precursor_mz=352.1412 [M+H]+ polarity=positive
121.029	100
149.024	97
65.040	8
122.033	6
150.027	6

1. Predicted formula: C18H17N5O3
2. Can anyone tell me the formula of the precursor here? C18H18N5O3+
3. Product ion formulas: 149.024 C8H5O3+, 121.029 C7H5O2+, 65.040 C5H5+
4. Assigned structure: c12ccc(C(=O)Nc3ccccc3-c3nnnn3C(C)C)cc1OCO2
5. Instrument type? Bruker timsTOF Pro 2
6. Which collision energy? 60 eV
7. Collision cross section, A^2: 183.0
